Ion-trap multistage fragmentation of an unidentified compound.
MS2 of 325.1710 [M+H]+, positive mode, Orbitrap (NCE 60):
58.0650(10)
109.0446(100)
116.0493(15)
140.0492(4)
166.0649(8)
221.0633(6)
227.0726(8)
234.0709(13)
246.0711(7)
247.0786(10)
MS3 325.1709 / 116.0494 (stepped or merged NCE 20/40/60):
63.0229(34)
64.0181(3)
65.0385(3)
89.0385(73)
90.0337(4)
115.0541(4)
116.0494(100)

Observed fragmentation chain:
C20H22FN2O+, minus C12H16FNO gives C8H6N+
formula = C20H21FN2O
smiles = CN(C)CCCC1(c2ccc(F)cc2)OCc2cc(C#N)ccc21
name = Escitalopram
